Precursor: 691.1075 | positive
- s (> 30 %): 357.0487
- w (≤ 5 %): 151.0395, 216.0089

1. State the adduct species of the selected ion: [2M+Na]+
2. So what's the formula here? C16H12F2N2O2S
3. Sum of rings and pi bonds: 11
4. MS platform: Bruker timsTOF Pro 2
5. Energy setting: 40 eV
6. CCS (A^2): 229.3
